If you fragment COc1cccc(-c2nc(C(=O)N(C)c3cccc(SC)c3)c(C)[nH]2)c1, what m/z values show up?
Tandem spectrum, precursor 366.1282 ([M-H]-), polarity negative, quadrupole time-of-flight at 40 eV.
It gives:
123.999 6 / 136.023 28 C7H6NS- / 137.031 100 C7H7NS- / 139.023 13 / 152.054 65 C8H10NS- / 172.064 11 C10H8N2O- / 185.071 4 C11H9N2O- / 186.080 11 C11H10N2O- / 200.059 10 C11H8N2O2- / 278.053 6 / 279.060 9 / 293.076 31 / 309.107 6 / 350.098 6 C19H16N3O2S- / 351.105 7 C19H17N3O2S- / 366.128 9 C20H20N3O2S-
CCS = 186.0
